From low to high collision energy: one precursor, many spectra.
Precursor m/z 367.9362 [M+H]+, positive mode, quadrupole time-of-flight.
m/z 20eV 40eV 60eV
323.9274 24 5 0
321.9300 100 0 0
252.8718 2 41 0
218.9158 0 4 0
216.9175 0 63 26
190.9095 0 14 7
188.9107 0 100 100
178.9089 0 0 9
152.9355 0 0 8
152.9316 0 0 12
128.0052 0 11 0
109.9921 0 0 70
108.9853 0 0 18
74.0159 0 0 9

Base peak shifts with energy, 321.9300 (C10H10BrClNO2S+) first, then 188.9107 (C6H3BrCl+) at the top of the ramp.
Q: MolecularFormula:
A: C11H11BrClNO4S
Q: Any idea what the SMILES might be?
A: O=C(O)C1CCCN1S(=O)(=O)c1cccc(Br)c1Cl
